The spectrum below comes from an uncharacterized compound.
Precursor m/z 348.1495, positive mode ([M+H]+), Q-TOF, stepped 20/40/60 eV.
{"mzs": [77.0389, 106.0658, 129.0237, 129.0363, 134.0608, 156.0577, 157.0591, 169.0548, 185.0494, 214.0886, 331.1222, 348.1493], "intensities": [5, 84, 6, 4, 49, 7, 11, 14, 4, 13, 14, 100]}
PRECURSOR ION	C16H22N5O2S+
NEUTRAL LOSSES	H3N (ammonia) to 331.1222
FORMULA	C16H21N5O2S
SMILES	CCn1c(SCc2ccc(C(N)=O)cc2)nnc1N1CCOCC1
NAME	4-({[4-ethyl-5-(morpholin-4-yl)-4H-1,2,4-triazol-3-yl]sulfanyl}methyl)benzamide
